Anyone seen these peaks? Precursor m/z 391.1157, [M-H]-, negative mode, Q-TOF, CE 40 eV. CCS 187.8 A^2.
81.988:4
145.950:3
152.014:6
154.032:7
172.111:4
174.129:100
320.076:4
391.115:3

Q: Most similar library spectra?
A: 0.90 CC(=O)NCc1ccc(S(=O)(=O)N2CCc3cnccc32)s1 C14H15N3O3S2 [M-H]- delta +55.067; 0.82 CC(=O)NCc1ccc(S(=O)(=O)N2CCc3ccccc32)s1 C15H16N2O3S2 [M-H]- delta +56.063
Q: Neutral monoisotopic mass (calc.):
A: 392.1228
Q: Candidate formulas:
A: C19H24N2O3S2 (+0.4 ppm), C18H26ClFO4S (+1.4 ppm), C24H24OS2 (-9.9 ppm); 160 CHNOPSFCl formulas within 10 ppm
Q: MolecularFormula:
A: C19H24N2O3S2
Q: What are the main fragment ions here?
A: 174.129 C12H16N-; 154.032 C7H8NOS-; 145.950 C4H2O2S2-; 81.988 C4H2S-
Q: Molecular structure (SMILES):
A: CC(=O)NCc1ccc(S(=O)(=O)N2CCc3cc(C(C)(C)C)ccc32)s1
